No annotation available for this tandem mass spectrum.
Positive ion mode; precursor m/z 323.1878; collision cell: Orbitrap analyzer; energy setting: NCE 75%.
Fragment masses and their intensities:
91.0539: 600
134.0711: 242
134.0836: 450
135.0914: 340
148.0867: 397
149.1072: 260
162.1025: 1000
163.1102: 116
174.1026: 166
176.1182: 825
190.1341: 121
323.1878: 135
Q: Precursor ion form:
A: [M+H]+
Q: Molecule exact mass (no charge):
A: 322.1794
Q: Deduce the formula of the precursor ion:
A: C19H23N4O+
Q: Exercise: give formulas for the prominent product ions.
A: 176.1182 C10H14N3+; 162.1025 C9H12N3+; 149.1072 C9H13N2+; 148.0867 C8H10N3+; 135.0914 C8H11N2+; 134.0836 C8H10N2+; 134.0711 C7H8N3+; 91.0539 C7H7+
Q: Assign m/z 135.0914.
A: C8H11N2+
Q: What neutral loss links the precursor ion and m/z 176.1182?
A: C9H9NO
Q: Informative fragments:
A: 91.0539 = benzyl/tropylium
Q: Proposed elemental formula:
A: C19H22N4O
Q: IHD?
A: 11
Q: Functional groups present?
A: lactam, aniline nitrogen, benzene ring, piperazine, pyrimidine
Q: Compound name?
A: 1-Benzyl-4-(5,6,7,8-tetrahydroquinazolin-4-yl)piperazin-2-one
Q: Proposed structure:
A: O=C1CN(c2ncnc3c2CCCC3)CCN1Cc1ccccc1
